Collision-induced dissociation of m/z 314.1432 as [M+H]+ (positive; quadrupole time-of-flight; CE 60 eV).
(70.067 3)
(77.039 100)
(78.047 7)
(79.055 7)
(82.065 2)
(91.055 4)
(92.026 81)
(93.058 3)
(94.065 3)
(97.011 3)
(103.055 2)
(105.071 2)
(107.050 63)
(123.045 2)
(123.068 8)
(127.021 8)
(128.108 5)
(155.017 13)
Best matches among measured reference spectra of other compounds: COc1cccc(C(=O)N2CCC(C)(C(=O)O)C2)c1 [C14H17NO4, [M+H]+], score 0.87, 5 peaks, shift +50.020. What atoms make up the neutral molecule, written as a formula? C15H23NO4S. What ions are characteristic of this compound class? 77.039 = phenyl. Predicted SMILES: COc1cccc(S(=O)(=O)CCN2CCOCC2(C)C)c1. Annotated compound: 4-[2-(3-methoxybenzenesulfonyl)ethyl]-3,3-dimethylmorpholine.
